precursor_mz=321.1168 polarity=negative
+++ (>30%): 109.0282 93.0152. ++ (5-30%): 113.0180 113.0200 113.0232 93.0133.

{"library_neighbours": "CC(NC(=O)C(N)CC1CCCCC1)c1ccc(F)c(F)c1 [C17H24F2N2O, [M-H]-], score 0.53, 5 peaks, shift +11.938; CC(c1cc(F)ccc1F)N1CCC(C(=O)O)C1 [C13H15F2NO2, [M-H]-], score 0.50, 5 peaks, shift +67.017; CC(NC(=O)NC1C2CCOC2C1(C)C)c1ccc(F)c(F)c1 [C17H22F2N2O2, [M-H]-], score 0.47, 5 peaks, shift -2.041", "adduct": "[M-H]-", "neutral_mass": "322.1241", "formula": "C15H16F2N4O2", "fragments": "113.0200 C6H3F2-, 93.0133 C6H2F-", "smiles": "N(C)(C(=O)Nc1cc(OC)ncn1)C(C)c1ccc(F)c(F)c1", "instrument": "Bruker timsTOF Pro 2", "collision_energy": "60 eV", "ccs": "177.6"}
